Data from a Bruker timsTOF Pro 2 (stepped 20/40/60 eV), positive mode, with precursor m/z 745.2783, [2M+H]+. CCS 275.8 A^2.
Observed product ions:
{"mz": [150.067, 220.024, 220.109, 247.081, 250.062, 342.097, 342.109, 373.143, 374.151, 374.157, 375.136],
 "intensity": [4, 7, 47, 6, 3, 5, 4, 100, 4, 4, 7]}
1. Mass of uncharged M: 372.1353
2. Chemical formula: C19H21ClN4O2
3. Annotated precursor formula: C38H43Cl2N8O4+
4. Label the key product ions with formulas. 373.143 C19H22ClN4O2+; 220.109 C11H14N3O2+; 150.067 C7H8N3O+
5. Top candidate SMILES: CN1C(=O)CCC(C(=O)Nc2cc3n(n2)CCC3)C1c1cccc(Cl)c1
